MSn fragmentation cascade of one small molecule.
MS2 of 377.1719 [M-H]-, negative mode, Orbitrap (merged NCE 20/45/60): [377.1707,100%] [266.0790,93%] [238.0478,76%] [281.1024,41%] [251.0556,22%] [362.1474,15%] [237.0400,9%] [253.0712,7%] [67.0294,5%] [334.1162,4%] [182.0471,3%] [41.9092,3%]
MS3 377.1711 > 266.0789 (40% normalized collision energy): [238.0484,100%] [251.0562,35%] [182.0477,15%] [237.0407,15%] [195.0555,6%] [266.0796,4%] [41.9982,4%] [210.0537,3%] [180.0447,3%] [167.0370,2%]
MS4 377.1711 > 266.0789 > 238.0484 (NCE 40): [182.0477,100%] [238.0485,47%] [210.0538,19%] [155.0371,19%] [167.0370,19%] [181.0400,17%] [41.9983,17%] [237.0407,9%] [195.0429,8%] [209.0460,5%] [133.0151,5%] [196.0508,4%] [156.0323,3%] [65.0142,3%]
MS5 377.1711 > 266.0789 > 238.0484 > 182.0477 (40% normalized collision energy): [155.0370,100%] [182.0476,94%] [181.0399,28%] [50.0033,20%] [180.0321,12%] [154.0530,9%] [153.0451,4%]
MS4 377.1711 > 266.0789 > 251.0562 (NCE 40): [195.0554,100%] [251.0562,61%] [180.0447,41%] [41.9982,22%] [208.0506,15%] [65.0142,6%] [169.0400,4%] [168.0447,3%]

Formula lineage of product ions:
C20H21N6O2- -(C6H11N2)-> C14H10N4O2- -(C2H4)-> C12H6N4O2- -(CN2O)-> C11H6N2O-
C20H21N6O2- -(C6H11N2)-> C14H10N4O2- -(CH3)-> C13H7N4O2-
{"formula": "C20H22N6O2", "smiles": "C(C)n1c(-c2cc(NC(=O)c3ccnn3CC)n[nH]2)cc2c(OC)cccc21", "name": "1-ethyl-N-[3-(1-ethyl-4-methoxy-1H-indol-2-yl)-1H-pyrazol-5-yl]-1H-pyrazole-5-carboxamide"}
